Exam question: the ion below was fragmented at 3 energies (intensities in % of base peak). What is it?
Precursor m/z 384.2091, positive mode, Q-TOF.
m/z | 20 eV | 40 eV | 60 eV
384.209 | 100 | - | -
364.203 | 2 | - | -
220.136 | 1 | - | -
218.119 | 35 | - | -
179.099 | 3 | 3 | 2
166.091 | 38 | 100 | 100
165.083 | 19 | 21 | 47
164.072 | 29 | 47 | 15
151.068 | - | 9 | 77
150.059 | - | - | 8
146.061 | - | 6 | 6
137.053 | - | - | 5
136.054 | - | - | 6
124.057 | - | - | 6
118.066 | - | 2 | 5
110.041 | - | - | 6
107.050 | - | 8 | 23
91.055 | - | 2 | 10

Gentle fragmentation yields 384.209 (C22H27FN3O2+) as the main ion, while stronger fragmentation makes 166.091 (C9H11FN2+) the main ion.
Adduct	[M+H]+
Fragments	218.119 C13H16NO2+, 166.091 C9H11FN2+, 165.083 C9H10FN2+, 164.072 C9H10NO2+, 151.068 C8H8FN2+
Formula	C22H26FN3O2
Smiles	CN1CCN(Cc2ccccc2OCC(=O)NCC2CC2)c2cc(F)ccc21
